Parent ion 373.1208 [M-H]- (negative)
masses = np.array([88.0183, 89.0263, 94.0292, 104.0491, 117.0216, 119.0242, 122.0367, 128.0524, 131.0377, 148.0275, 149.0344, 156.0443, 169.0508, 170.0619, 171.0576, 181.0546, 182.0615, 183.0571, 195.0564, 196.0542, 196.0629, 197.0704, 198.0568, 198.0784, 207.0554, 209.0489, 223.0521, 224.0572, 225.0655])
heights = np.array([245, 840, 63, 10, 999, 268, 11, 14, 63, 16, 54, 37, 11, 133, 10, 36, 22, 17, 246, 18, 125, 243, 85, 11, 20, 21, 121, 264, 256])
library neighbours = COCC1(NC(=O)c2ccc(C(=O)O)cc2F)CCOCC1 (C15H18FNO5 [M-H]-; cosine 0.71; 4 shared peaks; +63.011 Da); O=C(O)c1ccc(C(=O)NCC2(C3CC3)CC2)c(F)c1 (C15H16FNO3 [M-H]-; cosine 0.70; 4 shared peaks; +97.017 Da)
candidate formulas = C13H27ClN2O6S (+0.6 ppm), C19H19FN2O5 (+0.7 ppm), C22H24ClFS (+2.5 ppm), C11H26N4O6S2 (-3.5 ppm), C18H24ClFO5 (-4.2 ppm); 119 CHNOPSFCl formulas within 10 ppm
formula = C19H19FN2O5
fragments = 225.0655 C13H9N2O2-; 119.0242 C6H3N2O-; 117.0216 C7H3NO-
smiles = O=C(O)c1ccc(C(=O)NCc2ccnc(OC3CCOCC3)c2)c(F)c1
instrument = Bruker timsTOF Pro 2
collision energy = 60 eV
ccs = 231.0
